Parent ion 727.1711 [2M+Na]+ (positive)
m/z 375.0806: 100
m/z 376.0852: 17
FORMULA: C16H20N2O3S2
PRECURSOR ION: C32H40N4NaO6S4+
INSTRUMENT: Bruker timsTOF Pro 2
COLLISION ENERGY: 20 eV
CCS: 258.4
